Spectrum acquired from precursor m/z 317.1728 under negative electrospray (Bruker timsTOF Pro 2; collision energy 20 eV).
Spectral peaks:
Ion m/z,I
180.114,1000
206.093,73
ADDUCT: [M-H]-
CANDIDATE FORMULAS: C15H22N6O2 (-1.1 ppm), C12H23FN6O3 (-4.7 ppm), C14H26F4O3 (-5.4 ppm), C13H27N4O3P (-6.3 ppm); 23 CHNOPSFCl formulas within 10 ppm
FORMULA: C15H22N6O2
SMILES: c1(CC)n[nH]c(=O)c(CNC(=O)NCc2ccnn2C)c1CC
NAME: 1-[(5,6-diethyl-3-oxo-2,3-dihydropyridazin-4-yl)methyl]-3-[(1-methyl-1H-pyrazol-5-yl)methyl]urea
